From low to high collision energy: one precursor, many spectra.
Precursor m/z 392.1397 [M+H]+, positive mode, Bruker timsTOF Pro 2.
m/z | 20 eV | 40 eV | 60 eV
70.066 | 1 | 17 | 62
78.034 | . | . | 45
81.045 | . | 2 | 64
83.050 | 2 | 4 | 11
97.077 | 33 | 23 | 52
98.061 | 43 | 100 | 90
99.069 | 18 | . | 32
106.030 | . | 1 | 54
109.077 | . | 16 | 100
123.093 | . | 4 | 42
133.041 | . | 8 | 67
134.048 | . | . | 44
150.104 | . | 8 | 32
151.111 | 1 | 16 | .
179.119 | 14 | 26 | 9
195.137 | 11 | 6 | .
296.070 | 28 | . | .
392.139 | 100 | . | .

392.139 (C17H22N5O4S+) rules the low-energy spectrum, and 109.077 (C6H9N2+) rules the high-energy one.
- Can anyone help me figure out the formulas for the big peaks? 296.070 C12H14N3O4S+; 179.119 C10H15N2O+; 150.104 C8H12N3+; 133.041 C7H5N2O+; 123.093 C7H11N2+; 109.077 C6H9N2+; 106.030 C6H4NO+; 98.061 C5H8NO+
- What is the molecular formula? C17H21N5O4S
- Resolved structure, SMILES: CCn1cc(C2OCCCC2NS(=O)(=O)c2cnc3onc(C)c3c2)cn1
